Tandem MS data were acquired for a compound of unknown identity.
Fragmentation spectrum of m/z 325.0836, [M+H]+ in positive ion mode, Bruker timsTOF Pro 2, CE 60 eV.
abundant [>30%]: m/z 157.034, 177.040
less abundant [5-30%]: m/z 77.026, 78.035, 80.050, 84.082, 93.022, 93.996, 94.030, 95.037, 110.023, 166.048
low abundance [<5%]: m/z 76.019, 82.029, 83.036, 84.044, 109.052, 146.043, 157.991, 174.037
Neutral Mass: 324.0755
Formula: C12H15F3N2O3S
Smiles: CN(C1CCC1)S(=O)(=O)c1ccc(OCC(F)(F)F)nc1
